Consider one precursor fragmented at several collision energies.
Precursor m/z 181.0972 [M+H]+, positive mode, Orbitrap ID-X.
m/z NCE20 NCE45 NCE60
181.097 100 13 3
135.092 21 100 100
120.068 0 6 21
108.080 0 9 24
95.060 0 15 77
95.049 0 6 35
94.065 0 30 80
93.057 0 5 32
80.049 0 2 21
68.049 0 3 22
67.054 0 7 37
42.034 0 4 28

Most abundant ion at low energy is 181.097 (C9H13N2O2+); at high energy it is 135.092 (C8H11N2+).
From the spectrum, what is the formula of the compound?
C9H12N2O2
Can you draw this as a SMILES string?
Cn1ncc2c1CC(C(=O)O)CC2
